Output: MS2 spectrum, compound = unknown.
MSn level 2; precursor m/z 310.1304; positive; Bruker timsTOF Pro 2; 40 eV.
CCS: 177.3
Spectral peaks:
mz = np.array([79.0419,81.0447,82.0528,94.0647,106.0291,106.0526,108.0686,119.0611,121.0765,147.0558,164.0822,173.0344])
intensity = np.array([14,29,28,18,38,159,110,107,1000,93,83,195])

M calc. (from [M+H]+): 310.1304 - 1.0073 = 309.1231 Da
Of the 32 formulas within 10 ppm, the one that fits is C16H15N5O2 (+1.8 ppm, RDBE 12).
Subformula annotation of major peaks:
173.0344 C9H5N2O2+, loss of C7H11N3
164.0822 C8H10N3O+, loss of C8H6N2O
147.0558 C8H7N2O+, loss of C8H9N3O
121.0765 C7H9N2+, loss of C9H7N3O2
119.0611 C7H7N2+, loss of C9H9N3O2
108.0686 C6H8N2+, loss of C10H8N3O2
106.0526 C6H6N2+, loss of C10H10N3O2
Suggested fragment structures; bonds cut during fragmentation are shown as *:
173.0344 *C(=O)c1cc(-c2cccnc2)on1
164.0822 *C(=O)N1CCCC1c1ncc[nH]1
147.0558 *c1cc(-c2cccnc2)on1
121.0765 *CCCC(*)c1ncc[nH]1
Best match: O=C(c1cc(-c2cccnc2)on1)N1CCCC1c1ncc[nH]1 [C16H15N5O2]
